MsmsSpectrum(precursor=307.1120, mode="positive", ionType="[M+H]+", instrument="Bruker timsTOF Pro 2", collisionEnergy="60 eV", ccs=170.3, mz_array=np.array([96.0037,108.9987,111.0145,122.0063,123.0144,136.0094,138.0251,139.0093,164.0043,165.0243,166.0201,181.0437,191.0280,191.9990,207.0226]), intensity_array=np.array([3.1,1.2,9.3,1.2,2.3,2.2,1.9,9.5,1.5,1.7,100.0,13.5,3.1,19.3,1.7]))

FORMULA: C15H18N2O3S
SMILES: COc1cccc2sc(NC(=O)C3CCCOC3C)nc12
NAME: N-(4-methoxy-1,3-benzothiazol-2-yl)-2-methyloxane-3-carboxamide
